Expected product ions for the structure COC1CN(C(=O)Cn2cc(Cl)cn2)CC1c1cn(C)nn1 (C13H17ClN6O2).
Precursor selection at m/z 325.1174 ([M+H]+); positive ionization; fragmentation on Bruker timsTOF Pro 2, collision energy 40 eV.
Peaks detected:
m/z (Th): 80.0501 82.0656 92.0506 94.0657 107.0613 108.0689 108.0821 111.0688 115.0066 121.0768 122.0842 123.0917 126.0915 133.0775 135.0926 143.0022 145.0760 183.1252 223.1176
rel. int.: 16 13 7 35 22 22 8 8 100 48 17 10 13 6 16 6 6 9 10
